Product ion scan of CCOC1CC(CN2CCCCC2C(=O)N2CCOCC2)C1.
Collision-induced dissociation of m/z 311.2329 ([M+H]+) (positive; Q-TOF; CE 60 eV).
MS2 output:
65.039	10
67.054	63
82.065	6
83.049	7
84.081	100
85.065	19
94.066	3
96.081	16
108.081	3
109.089	9
110.035	10
122.097	6
124.112	14
150.127	16
196.169	19
Ion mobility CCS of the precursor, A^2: 174.0
